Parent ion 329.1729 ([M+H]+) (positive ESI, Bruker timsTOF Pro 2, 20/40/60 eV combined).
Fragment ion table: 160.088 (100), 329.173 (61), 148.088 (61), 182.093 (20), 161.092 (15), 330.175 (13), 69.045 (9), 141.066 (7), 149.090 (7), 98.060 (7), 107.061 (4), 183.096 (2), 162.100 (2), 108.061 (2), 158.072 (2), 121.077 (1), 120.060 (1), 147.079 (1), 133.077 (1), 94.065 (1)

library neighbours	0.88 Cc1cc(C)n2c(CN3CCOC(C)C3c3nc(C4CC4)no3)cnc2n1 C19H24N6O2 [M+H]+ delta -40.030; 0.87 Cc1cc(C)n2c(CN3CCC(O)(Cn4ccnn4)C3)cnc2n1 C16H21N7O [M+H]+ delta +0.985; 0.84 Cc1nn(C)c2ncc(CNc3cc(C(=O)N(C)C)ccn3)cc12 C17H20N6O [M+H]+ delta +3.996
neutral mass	328.1648
formula	C16H20N6O2
fragments	182.093 C8H12N3O2+; 160.088 C9H10N3+; 148.088 C8H10N3+; 141.066 C6H9N2O2+; 69.045 C3H5N2+
smiles	Cc1cc(C)n2c(CN3CCOCC3c3nc(C)no3)cnc2n1
name	4-({5,7-dimethylimidazo[1,2-a]pyrimidin-3-yl}methyl)-3-(3-methyl-1,2,4-oxadiazol-5-yl)morpholine
